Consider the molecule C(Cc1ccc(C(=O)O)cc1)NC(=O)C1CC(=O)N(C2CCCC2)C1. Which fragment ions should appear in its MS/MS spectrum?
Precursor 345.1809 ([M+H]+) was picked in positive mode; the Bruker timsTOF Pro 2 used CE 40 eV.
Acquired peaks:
Ion m/z  norm. int.  Ion
131.0497  1000  C9H7O+
96.0813  181  C6H10N+
98.0970  132  C6H12N+
103.0546  116  C8H7+
327.1715  97  C19H23N2O3+
133.0658  34  C9H9O+
105.0705  30  C8H9+
77.0393  25  C6H5+
259.1087  21  C14H15N2O3+
Collision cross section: 176.4
